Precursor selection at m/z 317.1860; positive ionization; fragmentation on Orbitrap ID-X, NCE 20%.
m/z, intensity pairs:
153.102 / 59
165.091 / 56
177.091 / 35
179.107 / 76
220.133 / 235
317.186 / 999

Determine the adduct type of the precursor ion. [M+H]+. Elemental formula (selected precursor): C18H25N2O3+. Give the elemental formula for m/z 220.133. C13H18NO2+. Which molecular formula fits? C18H24N2O3. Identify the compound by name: 1-cyclopropyl-3-(6,7-dimethoxy-1,2,3,4-tetrahydroisoquinolin-2-yl)pyrrolidin-2-one. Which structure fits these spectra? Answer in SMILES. COc1cc2c(cc1OC)CN(C1CCN(C3CC3)C1=O)CC2.
